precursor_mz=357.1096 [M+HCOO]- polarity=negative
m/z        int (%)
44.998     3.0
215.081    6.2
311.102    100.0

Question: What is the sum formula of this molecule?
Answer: C17H16N2O4
Question: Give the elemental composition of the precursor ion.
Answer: C18H17N2O6-
Question: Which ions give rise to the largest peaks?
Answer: 311.102 C17H15N2O4-
Question: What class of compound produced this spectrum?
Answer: Indoles
Question: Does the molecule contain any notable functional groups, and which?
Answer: amide, methoxy, benzene ring, indole
Question: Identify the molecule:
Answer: Piromelatine
Question: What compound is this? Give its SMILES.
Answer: c1cc(OC)cc2c(CCNC(=O)c3cc(=O)cco3)c[nH]c12
Question: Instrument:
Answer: Orbitrap ID-X
Question: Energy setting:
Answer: NCE 15
